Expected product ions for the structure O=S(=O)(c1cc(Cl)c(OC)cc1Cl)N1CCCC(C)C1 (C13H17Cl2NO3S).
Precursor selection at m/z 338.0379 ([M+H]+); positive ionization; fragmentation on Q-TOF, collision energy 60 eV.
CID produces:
70.0651;14.2|75.0227;16.1|77.0383;7.1|84.0806;100.0|84.9839;4.0|98.0963;69.6|110.9996;27.3|112.0072;25.5|112.9792;10.2|140.9740;8.1|146.9759;4.9|159.9477;15.8|190.9652;4.7
